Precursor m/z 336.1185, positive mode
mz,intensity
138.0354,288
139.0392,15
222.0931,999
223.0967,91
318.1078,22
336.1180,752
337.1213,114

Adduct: [M+H]+. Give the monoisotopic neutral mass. 335.1104. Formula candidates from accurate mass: C15H17N3O6 (-1.5 ppm), C16H18FN3O2S (+2.5 ppm), C8H14F5N7O2 (-5.0 ppm), C12H24ClF2NO3S (-6.3 ppm), C9H21ClF2N5O2P (+6.8 ppm); 70 CHNOPSFCl formulas within 10 ppm. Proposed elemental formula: C16H18FN3O2S. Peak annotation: 222.0931 C12H13FNO2+, 138.0354 C7H5FNO+. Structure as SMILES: Cc1csc(NC(=O)c2ccc(NC(=O)CC(C)C)c(F)c2)n1. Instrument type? Bruker timsTOF Pro 2. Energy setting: 20 eV. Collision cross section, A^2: 188.5.
